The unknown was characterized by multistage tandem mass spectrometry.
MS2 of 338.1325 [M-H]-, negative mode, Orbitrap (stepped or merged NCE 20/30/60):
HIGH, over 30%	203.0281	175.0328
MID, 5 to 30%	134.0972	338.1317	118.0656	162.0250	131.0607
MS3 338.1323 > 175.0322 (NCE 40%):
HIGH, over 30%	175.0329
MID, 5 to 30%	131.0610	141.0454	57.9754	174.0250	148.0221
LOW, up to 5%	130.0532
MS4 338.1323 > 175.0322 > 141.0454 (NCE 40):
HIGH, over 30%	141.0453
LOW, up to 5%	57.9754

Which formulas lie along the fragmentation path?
C19H20N3OS- -(C10H13NO)-> C9H7N2S- -(H2S)-> C9H5N2-
Question: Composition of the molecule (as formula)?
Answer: C19H21N3OS
Question: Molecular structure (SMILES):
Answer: Cc1cccc2[nH]c(SCC(=O)N(c3ccccc3)C(C)C)nc12
